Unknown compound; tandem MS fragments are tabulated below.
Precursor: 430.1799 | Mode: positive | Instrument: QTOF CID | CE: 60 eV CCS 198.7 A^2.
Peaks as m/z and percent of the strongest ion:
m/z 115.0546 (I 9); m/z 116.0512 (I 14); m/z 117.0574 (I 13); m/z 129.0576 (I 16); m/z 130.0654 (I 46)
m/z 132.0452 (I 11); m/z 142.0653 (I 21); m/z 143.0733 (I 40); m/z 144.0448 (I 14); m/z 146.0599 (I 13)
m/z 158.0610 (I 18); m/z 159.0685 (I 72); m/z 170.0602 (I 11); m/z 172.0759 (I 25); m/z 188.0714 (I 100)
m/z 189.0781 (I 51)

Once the [M+H]+ adduct is accounted for, M = 430.1799 - 1.0073 = 429.1726 Da.
formula_candidates=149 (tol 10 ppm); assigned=C22H27N3O4S; error=+0.9 ppm; rdbe=11
Fragment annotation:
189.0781 C11H11NO2+, loss of C11H17N2O2S
188.0714 C11H10NO2+, loss of C11H18N2O2S
159.0685 C10H9NO+, loss of C12H19N2O3S
143.0733 C10H9N+, loss of C12H19N2O4S
130.0654 C9H8N+, loss of C13H20N2O4S
Portions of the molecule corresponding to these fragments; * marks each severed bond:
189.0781 *C(=O)c1cc(*)ccc1N1CCOCC1
188.0714 *C(=O)c1cc(*)ccc1N1CCOCC1
159.0685 *C(=O)N1CCCc2ccccc21
130.0654 *N1CCCc2ccccc21
The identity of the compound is C1COCCN1c1ccc(S(=O)(=O)N(C)C)cc1C(=O)N1CCCc2ccccc21, formula C22H27N3O4S.
Isomeric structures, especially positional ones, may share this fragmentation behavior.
